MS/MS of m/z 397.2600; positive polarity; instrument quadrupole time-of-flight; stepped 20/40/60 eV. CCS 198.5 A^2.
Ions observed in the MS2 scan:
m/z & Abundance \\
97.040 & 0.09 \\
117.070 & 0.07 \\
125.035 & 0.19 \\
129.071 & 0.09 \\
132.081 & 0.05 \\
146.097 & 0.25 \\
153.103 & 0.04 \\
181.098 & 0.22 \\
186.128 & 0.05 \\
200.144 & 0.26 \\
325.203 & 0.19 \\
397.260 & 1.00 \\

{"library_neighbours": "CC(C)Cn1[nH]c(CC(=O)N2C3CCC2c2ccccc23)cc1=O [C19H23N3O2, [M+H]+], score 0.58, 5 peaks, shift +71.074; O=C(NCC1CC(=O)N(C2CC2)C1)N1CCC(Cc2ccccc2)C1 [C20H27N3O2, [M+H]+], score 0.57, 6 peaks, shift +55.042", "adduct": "[M+H]+", "candidate_formulas": "C14H34FN8O2P (+0.2 ppm), C23H32N4O2 (+0.5 ppm), C17H38Cl2N6 (-2.0 ppm); 43 CHNOPSFCl formulas within 10 ppm", "formula": "C23H32N4O2", "precursor_ion": "C23H33N4O2+", "fragments": "325.203 C19H25N4O+; 200.144 C14H18N+; 181.098 C9H13N2O2+; 146.097 C10H12N+; 129.071 C10H9+; 125.035 C5H5N2O2+; 117.070 C9H9+; 97.040 C4H5N2O+", "smiles": "CC(C)Cn1[nH]c(CC(=O)NCC2c3ccccc3CCN2CC2CC2)cc1=O"}
